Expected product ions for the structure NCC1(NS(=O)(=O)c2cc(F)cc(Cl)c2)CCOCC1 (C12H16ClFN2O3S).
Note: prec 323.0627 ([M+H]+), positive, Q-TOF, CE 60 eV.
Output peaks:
strong (>30%): 97.0654 80.0500 79.0546 77.0392 67.0549
medium (5-30%): 84.0812 81.0578 69.0708
CCS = 173.9
